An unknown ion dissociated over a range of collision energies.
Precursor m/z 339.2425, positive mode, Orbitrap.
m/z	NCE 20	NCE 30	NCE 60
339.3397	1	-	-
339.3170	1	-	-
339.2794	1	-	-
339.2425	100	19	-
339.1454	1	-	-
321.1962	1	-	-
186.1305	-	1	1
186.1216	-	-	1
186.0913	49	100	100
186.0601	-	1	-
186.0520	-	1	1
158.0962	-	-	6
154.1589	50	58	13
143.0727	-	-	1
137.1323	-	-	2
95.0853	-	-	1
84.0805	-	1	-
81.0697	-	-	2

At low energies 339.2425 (C22H31N2O+) dominates the spectrum; 186.0913 (C12H12NO+) does so at high energies.
Adduct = [M+H]+
Formula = C22H30N2O
Smiles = Cc1[nH]c2c(C)cccc2c(=O)c1CN1CC2(C)CC1CC(C)(C)C2
